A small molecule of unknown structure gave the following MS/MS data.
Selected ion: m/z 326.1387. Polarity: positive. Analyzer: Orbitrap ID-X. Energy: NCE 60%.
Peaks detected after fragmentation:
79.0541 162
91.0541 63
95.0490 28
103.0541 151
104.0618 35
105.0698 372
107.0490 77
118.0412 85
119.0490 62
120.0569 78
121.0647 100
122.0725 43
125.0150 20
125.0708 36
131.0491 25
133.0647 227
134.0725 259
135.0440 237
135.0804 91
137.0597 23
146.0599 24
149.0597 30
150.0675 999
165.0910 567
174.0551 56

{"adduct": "[M+H]+", "formula": "C19H19NO4", "smiles": "COc1ccc(CCNc2cc(=O)oc3ccccc23)cc1OC"}
